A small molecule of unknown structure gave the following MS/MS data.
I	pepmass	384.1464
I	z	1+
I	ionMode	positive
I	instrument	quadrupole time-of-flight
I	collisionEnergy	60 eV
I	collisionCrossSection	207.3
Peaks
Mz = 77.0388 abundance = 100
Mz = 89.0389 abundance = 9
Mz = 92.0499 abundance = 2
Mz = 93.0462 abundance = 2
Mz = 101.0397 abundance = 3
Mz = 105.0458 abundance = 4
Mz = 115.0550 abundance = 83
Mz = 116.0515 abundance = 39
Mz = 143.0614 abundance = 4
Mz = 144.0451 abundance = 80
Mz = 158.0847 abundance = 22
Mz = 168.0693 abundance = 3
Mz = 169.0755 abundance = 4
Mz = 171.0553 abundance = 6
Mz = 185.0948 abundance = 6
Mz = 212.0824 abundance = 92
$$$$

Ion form [M+H]+; neutral M computed as 384.1464 - 1.0073 = 383.1391.
Tolerance 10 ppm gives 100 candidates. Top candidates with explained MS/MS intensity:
C17H20F3N5S -0.1 ppm, 100%
C19H18FN5O3 -0.6 ppm, 100%
C20H22N3O3P -2.0 ppm, 100%
C22H17N5O2 +2.3 ppm, 100%
C21H22ClN3O2 -2.4 ppm, 100%
Equal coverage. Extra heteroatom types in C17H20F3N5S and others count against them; C22H17N5O2 stands (+2.3 ppm, RDBE 17).
The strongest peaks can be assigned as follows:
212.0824 C12H10N3O+, loss of C10H8N2O
171.0553 C10H7N2O+, loss of C12H11N3O
169.0755 C11H9N2+, loss of C11H9N3O2
143.0614 C9H7N2+, loss of C13H11N3O2
77.0388 C6H5+, loss of C16H13N5O2; phenyl
The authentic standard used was N-[3-(2-methylpyrimidin-4-yl)phenyl]-6-oxo-1-phenyl-1,6-dihydropyridazine-3-carboxamide, C22H17N5O2, SMILES Cc1nccc(-c2cccc(NC(=O)c3ccc(=O)n(-c4ccccc4)n3)c2)n1.
